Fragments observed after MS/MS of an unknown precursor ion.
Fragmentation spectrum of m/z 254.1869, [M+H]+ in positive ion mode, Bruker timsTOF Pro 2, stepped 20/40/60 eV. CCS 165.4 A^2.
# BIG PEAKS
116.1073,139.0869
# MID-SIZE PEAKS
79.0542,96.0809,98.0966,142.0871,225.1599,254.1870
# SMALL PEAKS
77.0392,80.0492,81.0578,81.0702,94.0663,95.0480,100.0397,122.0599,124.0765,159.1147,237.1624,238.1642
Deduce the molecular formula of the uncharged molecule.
C13H23N3O2
Enter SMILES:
CC(C)C1(O)CN(C(=O)NC2CC3(C2)CC3N)C1
